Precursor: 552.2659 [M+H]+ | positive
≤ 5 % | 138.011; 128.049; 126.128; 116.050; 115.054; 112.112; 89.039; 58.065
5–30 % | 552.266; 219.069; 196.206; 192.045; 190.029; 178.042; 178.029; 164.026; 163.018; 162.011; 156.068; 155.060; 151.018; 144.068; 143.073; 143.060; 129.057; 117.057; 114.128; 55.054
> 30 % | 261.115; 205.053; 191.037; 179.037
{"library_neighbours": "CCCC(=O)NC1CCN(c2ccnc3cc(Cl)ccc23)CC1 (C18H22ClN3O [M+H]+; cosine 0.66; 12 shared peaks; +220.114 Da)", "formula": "C31H39Cl2N5", "smiles": "CN(CCCCCCNc1ccnc2cc(Cl)ccc12)CCCCCCNc1ccnc2cc(Cl)ccc12", "instrument": "Orbitrap ID-X, MSn scans merged into one pseudo-MS2", "collision_energy": "NCE 20/40/60 merged"}
